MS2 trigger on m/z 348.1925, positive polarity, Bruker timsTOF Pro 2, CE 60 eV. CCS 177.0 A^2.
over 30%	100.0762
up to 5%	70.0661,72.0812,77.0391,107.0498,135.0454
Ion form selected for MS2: [M+H]+
If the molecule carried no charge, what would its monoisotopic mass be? 347.1845
Suggest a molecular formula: C18H25N3O4
Peak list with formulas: 135.0454 C8H7O2+; 100.0762 C5H10NO+; 70.0661 C4H8N+
Number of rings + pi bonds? 8
Which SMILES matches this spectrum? Cc1ccc(O)c(C(=O)N2CCN(C(=O)CN3CCOCC3)CC2)c1
